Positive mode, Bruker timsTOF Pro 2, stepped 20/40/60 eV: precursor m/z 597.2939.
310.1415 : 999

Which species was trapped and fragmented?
[2M+Na]+
Which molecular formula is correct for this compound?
C17H21NO3
